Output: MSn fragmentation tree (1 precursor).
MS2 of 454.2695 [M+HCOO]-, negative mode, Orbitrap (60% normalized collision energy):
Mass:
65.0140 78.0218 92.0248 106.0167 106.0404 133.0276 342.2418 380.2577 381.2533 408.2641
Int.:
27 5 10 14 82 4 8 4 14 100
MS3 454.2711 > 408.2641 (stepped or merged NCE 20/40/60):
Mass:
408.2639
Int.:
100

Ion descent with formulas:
C26H36N3O4- -(CH2O2)-> C25H34N3O2-
1. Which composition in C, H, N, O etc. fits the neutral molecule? C25H35N3O2
2. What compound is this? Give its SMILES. C12CCC(C)(O)CC1CCC1C2CCC2(C)C(C(=O)Cn3cc(C#N)cn3)CCC12
3. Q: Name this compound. Zuranolone
